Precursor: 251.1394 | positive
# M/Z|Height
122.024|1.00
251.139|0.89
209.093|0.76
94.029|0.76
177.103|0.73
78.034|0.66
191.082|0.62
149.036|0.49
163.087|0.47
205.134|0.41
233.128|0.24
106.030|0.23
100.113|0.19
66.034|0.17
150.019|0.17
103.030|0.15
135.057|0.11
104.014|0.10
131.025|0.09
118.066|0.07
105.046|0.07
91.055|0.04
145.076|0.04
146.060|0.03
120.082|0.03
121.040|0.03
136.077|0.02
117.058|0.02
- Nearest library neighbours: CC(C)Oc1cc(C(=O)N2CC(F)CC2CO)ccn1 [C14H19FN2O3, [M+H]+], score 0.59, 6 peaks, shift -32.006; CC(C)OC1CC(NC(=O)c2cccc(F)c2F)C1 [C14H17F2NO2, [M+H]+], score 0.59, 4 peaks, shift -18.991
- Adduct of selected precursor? [M+H]+
- Enter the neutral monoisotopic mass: 250.1317
- Neutral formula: C13H18N2O3
- Best-matching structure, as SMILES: CCCN(CCC)C(=O)c1cccc(C(=O)O)n1
- Which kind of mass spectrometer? Bruker timsTOF Pro 2
- Which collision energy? stepped 20/40/60 eV
- Collision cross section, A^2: 158.6
